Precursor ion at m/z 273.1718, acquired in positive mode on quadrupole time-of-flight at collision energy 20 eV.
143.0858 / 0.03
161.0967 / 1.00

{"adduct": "[M+H]+", "formula": "C15H20N4O", "fragments": "161.0967 C11H13O+", "smiles": "CC(NC(=O)c1ccccc1C(C)(C)C)c1nc[nH]n1", "name": "2-tert-butyl-N-[1-(1H-1,2,4-triazol-3-yl)ethyl]benzamide"}
